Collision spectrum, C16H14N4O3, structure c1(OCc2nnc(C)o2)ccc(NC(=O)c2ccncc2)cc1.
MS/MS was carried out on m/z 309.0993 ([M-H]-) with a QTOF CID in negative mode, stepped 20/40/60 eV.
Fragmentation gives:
212.059 (100, C12H8N2O2-), 134.025 (53, C7H4NO2-), 106.030 (5, C6H4NO-), 78.035 (3, C5H4N-)
